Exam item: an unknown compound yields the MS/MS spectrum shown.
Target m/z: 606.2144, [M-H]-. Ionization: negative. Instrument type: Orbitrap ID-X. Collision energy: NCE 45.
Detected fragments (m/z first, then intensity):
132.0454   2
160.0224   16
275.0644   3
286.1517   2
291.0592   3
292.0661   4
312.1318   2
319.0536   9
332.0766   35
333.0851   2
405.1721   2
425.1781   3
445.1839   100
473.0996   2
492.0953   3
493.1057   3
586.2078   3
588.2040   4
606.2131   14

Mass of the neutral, [M-H]- basis: 606.2144 + 1.0073 = 607.2217 Da
Mass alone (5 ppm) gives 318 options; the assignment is C32H32F3N5O2S, error -2.0 ppm, RDBE 18.
Explained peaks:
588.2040 C32H29F3N5OS-, loss of water (H2O)
319.0536 C18H11N2O2S-, loss of C14H20F3N3
160.0224 C9H6NS-, loss of C23H25F3N4O2
Confirmed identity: ALW-II-41-27, C32H32F3N5O2S, CCN1CCN(Cc2ccc(NC(=O)c3ccc(C)c(NC(=O)c4cncc(-c5cccs5)c4)c3)cc2C(F)(F)F)CC1
Class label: Anilides
